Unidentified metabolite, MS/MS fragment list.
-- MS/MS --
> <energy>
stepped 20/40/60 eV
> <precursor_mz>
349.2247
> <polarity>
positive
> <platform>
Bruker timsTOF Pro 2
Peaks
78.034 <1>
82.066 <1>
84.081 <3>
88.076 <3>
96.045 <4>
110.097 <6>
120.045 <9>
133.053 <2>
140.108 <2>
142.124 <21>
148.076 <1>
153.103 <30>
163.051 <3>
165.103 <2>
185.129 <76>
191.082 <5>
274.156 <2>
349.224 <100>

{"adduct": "[M+H]+", "formula": "C18H28N4O3", "smiles": "C1C(Oc2cccnc2)CCN1C(=O)NC1CCN(CCOC)CC1"}
